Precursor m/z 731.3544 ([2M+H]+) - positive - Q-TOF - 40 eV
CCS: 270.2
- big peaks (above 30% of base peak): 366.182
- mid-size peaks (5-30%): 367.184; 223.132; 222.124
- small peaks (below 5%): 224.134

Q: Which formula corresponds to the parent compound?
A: C21H23N3O3
Q: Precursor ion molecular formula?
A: C42H47N6O6+
Q: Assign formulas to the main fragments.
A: 366.182 C21H24N3O3+; 222.124 C11H16N3O2+
Q: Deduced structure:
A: COC(=O)C1CCc2nnc(C(C)Oc3ccc4ccccc4c3)n2CC1
Q: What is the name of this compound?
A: methyl 3-[1-(naphthalen-2-yloxy)ethyl]-5H,6H,7H,8H,9H-[1,2,4]triazolo[4,3-a]azepine-7-carboxylate
